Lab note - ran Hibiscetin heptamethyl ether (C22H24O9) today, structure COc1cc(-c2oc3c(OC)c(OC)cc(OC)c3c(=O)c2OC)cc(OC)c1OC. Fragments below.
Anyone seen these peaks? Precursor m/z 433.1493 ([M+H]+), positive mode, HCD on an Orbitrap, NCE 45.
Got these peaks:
30-100% | 403.103
5-30% | 342.074, 357.097, 385.093, 388.080
0-5% | 211.024, 331.082, 360.085, 370.069, 372.121, 373.056, 375.108
